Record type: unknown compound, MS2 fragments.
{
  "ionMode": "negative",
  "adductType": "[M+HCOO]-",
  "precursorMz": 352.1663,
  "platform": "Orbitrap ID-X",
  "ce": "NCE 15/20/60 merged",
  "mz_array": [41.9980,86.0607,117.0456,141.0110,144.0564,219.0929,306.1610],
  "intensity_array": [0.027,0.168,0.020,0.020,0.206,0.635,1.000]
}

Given [M+HCOO]-, one obtains M = 352.1663 - 44.9982 = 307.1681 Da.
Neutral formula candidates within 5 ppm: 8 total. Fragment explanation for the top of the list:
C9H19F2N9O +0.1 ppm, 89%
C11H22F5N3O -0.7 ppm, 87%
C11H25N5O3S +0.9 ppm, 89%
C19H21N3O -1.2 ppm, 99%
C16H22FN3O2 -4.9 ppm, 69%
Highest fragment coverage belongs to C19H21N3O, which deviates by -1.2 ppm and has RDBE 11.
Fragment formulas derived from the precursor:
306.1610 C19H20N3O-, loss of formic acid from the adduct (CH2O2)
219.0929 C15H11N2-, loss of C5H11NO3
144.0564 C8H6N3-, loss of C12H16O3
86.0607 C4H8NO-, loss of C16H14N2O2
What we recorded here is N-[1-(1H-benzimidazol-2-yl)-2-phenylethyl]-2-methylpropanamide, with formula C19H21N3O and SMILES c1cccc(CC(NC(=O)C(C)C)c2nc3ccccc3[nH]2)c1.
